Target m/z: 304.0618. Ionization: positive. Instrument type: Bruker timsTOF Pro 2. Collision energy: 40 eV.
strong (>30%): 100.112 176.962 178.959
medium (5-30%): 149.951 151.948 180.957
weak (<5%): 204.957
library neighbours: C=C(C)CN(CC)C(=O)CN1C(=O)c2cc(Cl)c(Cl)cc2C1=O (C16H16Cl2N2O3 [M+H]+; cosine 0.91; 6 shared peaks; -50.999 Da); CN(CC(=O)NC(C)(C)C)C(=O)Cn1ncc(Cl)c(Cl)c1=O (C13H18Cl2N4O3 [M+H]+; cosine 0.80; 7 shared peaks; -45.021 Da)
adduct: [M+H]+
formula: C12H15Cl2N3O2
smiles: O=C(Cn1ncc(Cl)c(Cl)c1=O)N1CCCCCC1
